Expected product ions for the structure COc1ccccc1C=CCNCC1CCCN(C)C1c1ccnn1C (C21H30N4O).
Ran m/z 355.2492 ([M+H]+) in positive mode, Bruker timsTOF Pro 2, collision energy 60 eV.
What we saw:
91.055/100 C7H7+
95.061/11 C5H7N2+
103.055/6 C8H7+
104.062/14 C8H8+
107.050/25 C7H7O+
115.055/51 C9H7+
117.070/25 C9H9+
119.086/9 C9H11+
131.050/20 C9H7O+
132.057/32
147.081/27 C10H11O+
149.108/6 C9H13N2+
Ion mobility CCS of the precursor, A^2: 185.0
